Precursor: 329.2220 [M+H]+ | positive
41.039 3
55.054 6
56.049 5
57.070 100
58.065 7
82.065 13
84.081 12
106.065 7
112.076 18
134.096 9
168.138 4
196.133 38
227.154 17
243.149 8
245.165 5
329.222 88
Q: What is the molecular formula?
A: C20H28N2O2
Q: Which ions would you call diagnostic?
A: 84.081 = tetrahydropyridinium (piperidine type); 57.070 = butyl cation
Q: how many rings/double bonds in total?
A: 8
Q: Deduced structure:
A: CC1Cc2ccccc2N1C(=O)C1CCN(C(=O)C(C)(C)C)CC1
Q: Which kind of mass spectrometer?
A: Orbitrap ID-X, MSn scans merged into one pseudo-MS2
Q: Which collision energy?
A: NCE 20/30/40/60 merged
